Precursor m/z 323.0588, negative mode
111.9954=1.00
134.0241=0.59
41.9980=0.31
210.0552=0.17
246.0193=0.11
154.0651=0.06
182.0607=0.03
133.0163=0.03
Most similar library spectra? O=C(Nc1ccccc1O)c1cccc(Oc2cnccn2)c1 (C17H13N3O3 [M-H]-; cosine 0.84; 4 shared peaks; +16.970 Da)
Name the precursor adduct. [M-H]-
Anyone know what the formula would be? C18H13ClN2O2
Peak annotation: 134.0241 C7H4NO2-, 111.9954 C5H3ClN-, 41.9980 CNO-
Can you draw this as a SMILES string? c1cccc(Oc2ccc(NC(=O)c3ccnc(Cl)c3)cc2)c1
Which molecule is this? 2-chloro-N-(4-phenoxyphenyl)isonicotinamide
Which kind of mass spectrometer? Orbitrap ID-X
CE: NCE 60
